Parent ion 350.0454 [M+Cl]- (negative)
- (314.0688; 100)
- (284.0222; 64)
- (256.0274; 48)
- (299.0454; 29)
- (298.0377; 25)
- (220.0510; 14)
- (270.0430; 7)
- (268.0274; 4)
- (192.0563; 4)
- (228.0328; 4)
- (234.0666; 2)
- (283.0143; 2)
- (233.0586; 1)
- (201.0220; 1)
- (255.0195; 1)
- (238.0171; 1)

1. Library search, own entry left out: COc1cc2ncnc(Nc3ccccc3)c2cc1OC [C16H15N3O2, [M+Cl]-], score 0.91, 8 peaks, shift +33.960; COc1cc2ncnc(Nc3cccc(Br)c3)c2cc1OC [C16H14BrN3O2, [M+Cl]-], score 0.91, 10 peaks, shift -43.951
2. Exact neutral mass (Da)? 315.0775
3. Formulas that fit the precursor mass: C10H15F2NO8 (-1.8 ppm), C10H19Cl2N3O4 (+2.3 ppm), C7H15F5N3O3P (-3.6 ppm), C12H10ClN9 (+3.9 ppm), C16H14ClN3O2 (-4.6 ppm); 28 CHNOPSFCl formulas within 5 ppm
4. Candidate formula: C16H14ClN3O2
5. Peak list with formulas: 314.0688 C16H13ClN3O2-; 299.0454 C15H10ClN3O2-; 298.0377 C15H9ClN3O2-; 284.0222 C14H7ClN3O2-; 256.0274 C13H7ClN3O-
6. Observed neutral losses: ClH (hydrogen chloride) to 314.0688
7. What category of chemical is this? Benzodiazines
8. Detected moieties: methoxy; aniline nitrogen; benzene ring; pyrimidine; aryl chloride
9. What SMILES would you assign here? COc1cc2ncnc(Nc3cccc(Cl)c3)c2cc1OC
10. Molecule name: Tyrphostin
11. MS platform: Orbitrap ID-X, MSn scans merged into one pseudo-MS2
12. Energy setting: NCE 15/20/40/60 merged
